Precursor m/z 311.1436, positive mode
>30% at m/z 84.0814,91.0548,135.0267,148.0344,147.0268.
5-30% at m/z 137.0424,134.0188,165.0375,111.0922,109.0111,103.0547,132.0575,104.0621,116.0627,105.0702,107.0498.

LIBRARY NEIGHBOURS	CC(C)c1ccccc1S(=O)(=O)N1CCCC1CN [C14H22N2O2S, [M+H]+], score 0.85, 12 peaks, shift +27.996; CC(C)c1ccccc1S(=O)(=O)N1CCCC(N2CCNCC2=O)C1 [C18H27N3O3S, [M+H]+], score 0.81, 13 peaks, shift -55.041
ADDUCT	[M+H]+
FORMULA	C15H22N2O3S
FRAGMENTS	135.0267 C8H7S+; 91.0548 C7H7+; 84.0814 C5H10N+
DIAGNOSTIC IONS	91.0548 = benzyl/tropylium
RDBE	6
SMILES	CC(C)c1ccccc1S(=O)(=O)NC1CCCCNC1=O
INSTRUMENT	Bruker timsTOF Pro 2
COLLISION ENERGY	40 eV
CCS	171.4
